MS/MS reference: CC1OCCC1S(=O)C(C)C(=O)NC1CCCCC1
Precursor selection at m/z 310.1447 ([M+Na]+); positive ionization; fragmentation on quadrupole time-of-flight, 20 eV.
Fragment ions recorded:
177.113: 999 "C9H16NNaO+", 310.144: 815 "C14H25NNaO3S+", 226.088: 496 "C9H17NNaO2S+", 176.104: 436 "C9H15NNaO+", 120.079: 158 "C6H11NNa+", 157.030: 87 "C5H10NaO2S+", 228.085: 26, 225.080: 21 "C9H16NNaO2S+"
